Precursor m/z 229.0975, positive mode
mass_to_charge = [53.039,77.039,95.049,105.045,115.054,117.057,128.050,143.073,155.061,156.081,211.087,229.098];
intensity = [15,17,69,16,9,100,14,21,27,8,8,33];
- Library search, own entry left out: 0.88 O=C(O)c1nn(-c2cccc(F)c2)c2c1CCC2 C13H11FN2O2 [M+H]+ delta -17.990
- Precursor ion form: [M+H]+
- Monoisotopic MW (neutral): 228.0899
- What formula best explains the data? C13H12N2O2
- Fragment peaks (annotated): 211.087 C13H11N2O+; 155.061 C10H7N2+; 105.045 C6H5N2+; 77.039 C6H5+
- So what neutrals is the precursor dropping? H2O (water) to 211.087
- Structure, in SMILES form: O=C(O)c1nn(-c2ccccc2)c2c1CCC2
- Which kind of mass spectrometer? Orbitrap ID-X
- CE: NCE 60%
